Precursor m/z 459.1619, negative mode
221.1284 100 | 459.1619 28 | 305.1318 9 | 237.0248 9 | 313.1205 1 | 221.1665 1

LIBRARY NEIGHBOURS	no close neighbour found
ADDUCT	[M-H]-
CANDIDATE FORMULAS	C18H34FO8PS (-0.9 ppm), C23H29ClN4O2S (-1.7 ppm), C17H34Cl2N4O4S (+3.0 ppm), C14H27F6N4O4P (+3.8 ppm), C14H30FN6O6PS (+4.9 ppm); 128 CHNOPSFCl formulas within 5 ppm
FORMULA	C23H29ClN4O2S
RDBE	11
SMILES	Cc1ncc(Cl)cc1NCc1ccc(C(=O)NC(CC2CCCC2)C(=O)NC2CC2)s1
INSTRUMENT	Orbitrap ID-X
COLLISION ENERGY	20% (normalized)
